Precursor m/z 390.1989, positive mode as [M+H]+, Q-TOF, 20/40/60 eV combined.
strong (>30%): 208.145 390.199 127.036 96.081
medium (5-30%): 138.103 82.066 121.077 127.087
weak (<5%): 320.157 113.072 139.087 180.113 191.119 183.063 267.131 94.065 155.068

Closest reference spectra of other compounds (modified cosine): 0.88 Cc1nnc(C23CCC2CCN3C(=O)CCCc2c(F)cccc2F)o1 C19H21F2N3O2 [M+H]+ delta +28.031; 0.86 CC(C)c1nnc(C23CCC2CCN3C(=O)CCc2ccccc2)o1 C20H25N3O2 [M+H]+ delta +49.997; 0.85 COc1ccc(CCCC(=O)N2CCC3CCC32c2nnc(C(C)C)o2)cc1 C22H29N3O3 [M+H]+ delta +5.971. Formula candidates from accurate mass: C21H25F2N3O2 (+0.4 ppm), C14H33FN3O4PS (+0.7 ppm), C23H29ClFNO (-1.4 ppm), C11H29ClFN9OS (+7.2 ppm), C10H29FN9O2PS (+7.6 ppm); 74 CHNOPSFCl formulas within 10 ppm. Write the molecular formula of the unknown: C21H25F2N3O2. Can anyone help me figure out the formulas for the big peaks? 320.157 C17H20F2N3O+; 127.036 C7H5F2+; 113.072 C5H9N2O+; 96.081 C6H10N+; 82.066 C5H8N+. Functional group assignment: amide; benzene ring; pyrrolidine; aryl fluoride. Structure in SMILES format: N1(C(=O)CCCc2c(F)cccc2F)CCC2CCC21c1nnc(C(C)C)o1.
